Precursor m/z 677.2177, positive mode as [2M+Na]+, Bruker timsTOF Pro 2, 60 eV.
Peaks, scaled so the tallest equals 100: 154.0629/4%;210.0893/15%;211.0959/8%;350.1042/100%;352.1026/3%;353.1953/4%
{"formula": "C15H21NO5S", "fragments": "350.1042 C15H21NNaO5S+; 210.0893 C12H13NNaO+; 154.0629 C9H9NNa+", "groups": "amide; sulfone; alcohol; benzene ring", "smiles": "N1(C(=O)C(C)S(=O)(=O)CC(O)CO)CCCc2ccccc21"}
